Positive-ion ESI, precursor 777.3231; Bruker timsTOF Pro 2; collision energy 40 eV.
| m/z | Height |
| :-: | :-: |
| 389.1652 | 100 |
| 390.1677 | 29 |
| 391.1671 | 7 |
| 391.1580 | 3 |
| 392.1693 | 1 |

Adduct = [2M+H]+
Neutral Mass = 388.1569
Formula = C19H24N4O3S
Precursor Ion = C38H49N8O6S2+
